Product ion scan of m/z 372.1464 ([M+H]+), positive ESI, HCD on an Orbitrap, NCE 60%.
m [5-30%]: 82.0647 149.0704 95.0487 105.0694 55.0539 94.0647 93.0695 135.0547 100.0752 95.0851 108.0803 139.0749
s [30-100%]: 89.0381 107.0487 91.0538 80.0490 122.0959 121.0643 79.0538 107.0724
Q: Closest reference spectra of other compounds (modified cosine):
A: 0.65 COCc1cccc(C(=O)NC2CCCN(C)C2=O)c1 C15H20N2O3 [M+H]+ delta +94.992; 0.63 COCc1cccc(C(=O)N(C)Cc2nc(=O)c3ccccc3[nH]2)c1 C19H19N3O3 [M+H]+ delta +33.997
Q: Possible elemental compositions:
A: C11H23F5N3O3P (-1.6 ppm), C17H25NO6S (-3.1 ppm), C10H25N7O4S2 (-4.9 ppm); 39 CHNOPSFCl formulas within 5 ppm
Q: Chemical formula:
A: C17H25NO6S
Q: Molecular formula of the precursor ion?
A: C17H26NO6S+
Q: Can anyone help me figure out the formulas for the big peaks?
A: 122.0959 C8H12N+; 107.0487 C7H7O+; 91.0538 C7H7+; 89.0381 C7H5+; 80.0490 C5H6N+
Q: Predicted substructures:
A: carboxylic acid, alcohol, methoxy, sulfonamide, benzene ring, piperidine
Q: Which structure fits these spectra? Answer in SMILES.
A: COCc1cccc(S(=O)(=O)N2CCC(O)(C(C)(C)C(=O)O)CC2)c1
